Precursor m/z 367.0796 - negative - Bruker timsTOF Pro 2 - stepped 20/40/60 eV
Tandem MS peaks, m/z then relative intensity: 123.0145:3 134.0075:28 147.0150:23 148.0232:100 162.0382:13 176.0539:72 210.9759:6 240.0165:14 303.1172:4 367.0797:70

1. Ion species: [M-H]-
2. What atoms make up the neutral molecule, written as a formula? C16H20N2O4S2
3. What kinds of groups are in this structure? amide, benzene ring, thiazole
4. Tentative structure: CC(C(=O)NCC1CCCO1)S(=O)(=O)Cc1nc2ccccc2s1
